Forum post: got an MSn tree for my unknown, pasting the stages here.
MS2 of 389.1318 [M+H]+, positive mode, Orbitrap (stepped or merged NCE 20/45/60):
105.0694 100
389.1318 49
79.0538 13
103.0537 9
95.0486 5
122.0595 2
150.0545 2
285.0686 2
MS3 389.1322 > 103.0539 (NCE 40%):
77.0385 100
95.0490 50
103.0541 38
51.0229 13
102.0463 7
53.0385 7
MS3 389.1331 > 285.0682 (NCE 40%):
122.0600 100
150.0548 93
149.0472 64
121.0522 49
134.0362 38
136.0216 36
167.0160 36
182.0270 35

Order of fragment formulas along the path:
C23H21N2O2S+ -(C15H14N2O2S)-> C8H7+
C23H21N2O2S+ -(C8H8)-> C15H13N2O2S+
1. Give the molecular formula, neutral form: C23H20N2O2S
2. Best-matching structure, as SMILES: Oc1ccc(-c2csc(=Nc3ccccc3)n2CCc2ccccc2)c(O)c1
